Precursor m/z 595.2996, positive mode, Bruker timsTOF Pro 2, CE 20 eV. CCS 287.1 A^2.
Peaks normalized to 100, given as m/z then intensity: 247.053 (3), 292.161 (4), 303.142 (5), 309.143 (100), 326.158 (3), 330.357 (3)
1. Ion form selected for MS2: [2M+Na]+
2. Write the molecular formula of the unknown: C14H18N6O
3. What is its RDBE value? 9
